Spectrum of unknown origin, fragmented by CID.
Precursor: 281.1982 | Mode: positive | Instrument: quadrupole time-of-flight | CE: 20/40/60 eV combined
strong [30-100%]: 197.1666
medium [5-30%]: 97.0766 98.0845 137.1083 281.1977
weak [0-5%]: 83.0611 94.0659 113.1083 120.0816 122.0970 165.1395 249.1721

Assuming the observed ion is [M+H]+, M is 281.1982 - 1.0073 = 280.1909 Da.
10 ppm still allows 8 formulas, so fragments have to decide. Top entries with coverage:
C11H25FN4O3 -0.5 ppm, 14%
C14H24N4O2 +3.6 ppm, 100%
C9H25ClN8 +6.6 ppm, 14%
C9H22F2N8 -9.4 ppm, 27%
m/z 197.1666 fits C11H21N2O+ from C14H24N4O2 but has no sub-formula in C9H22F2N8.
In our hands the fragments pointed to C14H24N4O2: +3.6 ppm, RDBE 5.
So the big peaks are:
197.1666 C11H21N2O+, loss of C3H4N2O
165.1395 C10H17N2+, loss of C4H8N2O2
137.1083 C8H13N2+, loss of C6H12N2O2
98.0845 C5H10N2+, loss of C9H15N2O2
97.0766 C5H9N2+, loss of C9H16N2O2
Annotation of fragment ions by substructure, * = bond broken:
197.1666 *C1CN(CC2(OC)CCC2)CCN1C
165.1395 *C1CN(CC2(*)CCC2)CCN1C
98.0845 *C1CN(*)CCN1C
97.0766 *C1CN(*)CCN1C
Assigned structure COC1(CN2CCN(C)C(c3nc(C)no3)C2)CCC1; molecular formula C14H24N4O2.
